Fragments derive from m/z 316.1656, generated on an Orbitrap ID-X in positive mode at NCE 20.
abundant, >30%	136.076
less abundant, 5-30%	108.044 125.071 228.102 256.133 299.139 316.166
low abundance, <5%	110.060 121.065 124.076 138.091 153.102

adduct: [M+H]+
neutral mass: 315.1583
precursor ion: C17H22N3O3+
fragments: 299.139 C17H19N2O3+, 153.102 C8H13N2O+, 136.076 C8H10NO+, 125.071 C6H9N2O+, 121.065 C8H9O+, 108.044 C6H6NO+
formula: C17H21N3O3
groups: methoxy, urea, benzene ring, pyridine
name: 3-[(2-ETHOXYPYRIDIN-3-YL)METHYL]-1-[(3-METHOXYPHENYL)METHYL]UREA
smiles: CCOc1ncccc1CNC(=O)NCc1cccc(OC)c1
